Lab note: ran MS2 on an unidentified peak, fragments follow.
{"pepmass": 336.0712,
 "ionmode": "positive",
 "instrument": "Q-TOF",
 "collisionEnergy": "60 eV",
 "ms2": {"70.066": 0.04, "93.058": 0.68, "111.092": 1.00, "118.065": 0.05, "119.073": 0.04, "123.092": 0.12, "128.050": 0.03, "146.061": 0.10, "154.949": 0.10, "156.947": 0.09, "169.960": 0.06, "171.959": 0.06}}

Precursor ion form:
[M+H]+
Which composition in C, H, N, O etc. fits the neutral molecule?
C15H18BrN3O
Proposed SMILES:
Cc1c(C)c(C)nn1CCC(=O)Nc1ccc(Br)cc1
